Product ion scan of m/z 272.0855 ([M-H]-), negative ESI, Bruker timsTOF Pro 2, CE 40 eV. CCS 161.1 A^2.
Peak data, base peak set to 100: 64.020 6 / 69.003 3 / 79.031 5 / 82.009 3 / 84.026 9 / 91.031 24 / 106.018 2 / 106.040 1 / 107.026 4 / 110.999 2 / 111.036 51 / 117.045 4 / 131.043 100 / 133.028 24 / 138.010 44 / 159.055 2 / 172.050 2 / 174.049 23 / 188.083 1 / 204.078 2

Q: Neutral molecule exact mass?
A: 273.0925
Q: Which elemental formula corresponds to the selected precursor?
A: C11H12F2N3O3-
Q: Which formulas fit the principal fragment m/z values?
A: 174.049 C6H6F2N3O-, 138.010 C5HFN3O-, 131.043 C5H5F2N2-, 111.036 C5H4FN2-, 64.020 C4H2N-
Q: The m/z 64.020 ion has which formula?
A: C4H2N-
Q: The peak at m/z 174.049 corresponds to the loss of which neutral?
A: C5H6O2
Q: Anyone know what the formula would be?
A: C11H13F2N3O3
Q: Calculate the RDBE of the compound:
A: 6
Q: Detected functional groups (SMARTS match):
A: carboxylic acid, amide, pyrazole
Q: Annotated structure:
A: Cn1ncc(C(=O)NCC2(C(=O)O)CC2)c1C(F)F
